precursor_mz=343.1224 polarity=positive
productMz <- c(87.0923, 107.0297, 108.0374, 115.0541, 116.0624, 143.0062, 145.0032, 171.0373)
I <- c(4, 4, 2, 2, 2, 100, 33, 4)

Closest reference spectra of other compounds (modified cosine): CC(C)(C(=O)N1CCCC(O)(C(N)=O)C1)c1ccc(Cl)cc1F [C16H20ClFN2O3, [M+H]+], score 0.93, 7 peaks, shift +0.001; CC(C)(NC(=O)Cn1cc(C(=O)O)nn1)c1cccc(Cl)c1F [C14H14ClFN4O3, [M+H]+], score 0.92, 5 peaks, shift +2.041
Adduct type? [M+H]+
Formulas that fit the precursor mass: C11H17F3N4O5 (+0.1 ppm), C16H20ClFN2O3 (+1.4 ppm), C10H15FN10OS (+4.7 ppm), C14H20Cl2N6 (+7.2 ppm); 75 CHNOPSFCl formulas within 10 ppm
Which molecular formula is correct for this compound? C16H20ClFN2O3
Identify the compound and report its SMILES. CC(C)(C(=O)N1CCN(C(=O)CO)CC1)c1ccc(Cl)cc1F
Any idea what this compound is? 2-(4-chloro-2-fluorophenyl)-1-[4-(2-hydroxyacetyl)piperazin-1-yl]-2-methylpropan-1-one
Instrument: Bruker timsTOF Pro 2
CE: 60 eV
Collision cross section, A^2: 179.0
